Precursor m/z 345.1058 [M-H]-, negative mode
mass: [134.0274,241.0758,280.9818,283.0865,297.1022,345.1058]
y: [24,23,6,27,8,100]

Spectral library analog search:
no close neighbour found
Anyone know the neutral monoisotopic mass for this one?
346.1133
Formula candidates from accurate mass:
C13H22N4O3S2 (-0.7 ppm), C14H15FN8S (+1.8 ppm), C22H19O2P (+2.3 ppm), C15H23ClF4S (-4.1 ppm), C14H25Cl2FO4 (+4.9 ppm); 46 CHNOPSFCl formulas within 5 ppm
Elemental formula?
C13H22N4O3S2
What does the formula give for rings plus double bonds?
5
Key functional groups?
alcohol, sulfonamide, thioether
Proposed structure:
CSCC(C)(O)CNc1ccc(S(=O)(=O)NCC2CC2)nn1
Instrument:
Orbitrap ID-X
Collision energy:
NCE 20
